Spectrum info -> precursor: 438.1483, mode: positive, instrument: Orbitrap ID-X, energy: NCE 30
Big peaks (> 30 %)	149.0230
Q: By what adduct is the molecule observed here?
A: [M+H]+
Q: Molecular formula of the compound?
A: C23H23N3O4S
Q: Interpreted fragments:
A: 149.0230 C8H5O3+
Q: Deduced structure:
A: COc1ccc(Cc2nnc(C3CCN(C(=O)c4ccc5c(c4)OCO5)CC3)s2)cc1
